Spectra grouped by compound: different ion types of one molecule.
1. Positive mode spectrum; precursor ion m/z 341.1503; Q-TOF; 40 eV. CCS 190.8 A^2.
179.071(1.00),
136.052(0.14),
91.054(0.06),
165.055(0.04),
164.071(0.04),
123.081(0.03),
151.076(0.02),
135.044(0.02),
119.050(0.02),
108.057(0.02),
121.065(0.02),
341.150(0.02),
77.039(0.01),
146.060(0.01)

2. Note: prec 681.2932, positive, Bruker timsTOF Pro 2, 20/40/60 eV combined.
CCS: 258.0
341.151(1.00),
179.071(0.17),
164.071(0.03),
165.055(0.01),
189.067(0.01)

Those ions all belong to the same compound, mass 340.1430 from 341.1503 as [M+H]+; 340.1430 from 681.2932 as [2M+H]+.
1. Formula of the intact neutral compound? C19H20N2O4
2. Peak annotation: from the [2M+H]+ precursor, 341.151 C19H21N2O4+, 179.071 C10H11O3+
3. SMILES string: COc1ccc(C(=O)Nc2ccc3c(c2)CCNC3=O)c(C)c1OC
